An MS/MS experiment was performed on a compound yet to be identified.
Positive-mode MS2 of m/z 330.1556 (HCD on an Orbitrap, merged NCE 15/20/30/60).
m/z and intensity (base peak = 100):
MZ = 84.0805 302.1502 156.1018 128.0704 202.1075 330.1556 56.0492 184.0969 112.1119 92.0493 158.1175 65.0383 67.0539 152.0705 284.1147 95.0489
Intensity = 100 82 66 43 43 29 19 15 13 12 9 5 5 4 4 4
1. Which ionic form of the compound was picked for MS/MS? [M+H]+
2. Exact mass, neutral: 329.1488
3. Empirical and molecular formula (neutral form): C16H19N5O3
4. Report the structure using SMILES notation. N1(C(=O)c2nnn(-c3ccccc3)n2)CCCC(C(=O)OCC)C1
